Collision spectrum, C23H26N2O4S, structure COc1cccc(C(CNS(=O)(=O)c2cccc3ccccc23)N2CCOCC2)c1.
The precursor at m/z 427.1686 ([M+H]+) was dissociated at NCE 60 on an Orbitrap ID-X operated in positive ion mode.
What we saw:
strong (>30%): 155.0601 145.0646 [C10H9O+]
medium (5-30%): 149.0834 [C9H11NO+] 143.0491 [C10H7O+] 134.0599 [C8H8NO+] 127.0542 [C10H7+] 88.0754 [C4H10NO+]
weak (<5%): 218.0272 [C11H8NO2S+] 191.0163 [C10H7O2S+] 148.0754 [C9H10NO+] 133.0519 [C8H7NO+] 118.0648 [C8H8N+] 117.0695 [C9H9+] 103.0539 [C8H7+] 70.0648 [C4H8N+]
